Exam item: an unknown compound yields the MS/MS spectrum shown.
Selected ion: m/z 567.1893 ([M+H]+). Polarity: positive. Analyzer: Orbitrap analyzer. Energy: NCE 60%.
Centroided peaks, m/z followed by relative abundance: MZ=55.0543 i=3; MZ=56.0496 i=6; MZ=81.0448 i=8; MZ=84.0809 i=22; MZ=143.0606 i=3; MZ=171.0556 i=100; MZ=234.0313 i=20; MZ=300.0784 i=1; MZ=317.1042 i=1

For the [M+H]+ case the neutral comes to 567.1893 - 1.0073 = 566.1820 Da.
338 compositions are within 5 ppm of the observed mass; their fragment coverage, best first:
C26H36Cl2N6S2 +0.1 ppm, 100%
C30H31ClN2O7 +0.1 ppm, 100%
C27H25F3N8OS -0.7 ppm, 100%
Coverage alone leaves C27H25F3N8OS and C26H36Cl2N6S2 tied. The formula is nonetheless C27H25F3N8OS (-0.7 ppm, RDBE 18).
Reading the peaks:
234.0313 C8H7F3N3S+, loss of C19H19N5O
171.0556 C10H7N2O+, loss of C17H19F3N6S
143.0606 C9H7N2+, loss of C18H19F3N6OS
84.0809 C5H10N+, loss of C22H16F3N7OS; tetrahydropyridinium (piperidine type)
81.0448 C4H5N2+, loss of C23H21F3N6OS
56.0496 C3H6N+, loss of C24H20F3N7OS
55.0543 C4H7+, loss of C23H19F3N8OS
Structural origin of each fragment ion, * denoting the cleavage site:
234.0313 *Nc1ncnc2sc(CC(F)(F)F)cc12
84.0809 *C1CCN(*)CC1
81.0448 *Cc1cn[nH]c1
Match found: C27H25F3N8OS / N#Cc1cc2cc(CN3CCC(Nc4ncnc5sc(CC(F)(F)F)cc45)CC3)c(O)cc2n1Cc1cn[nH]c1
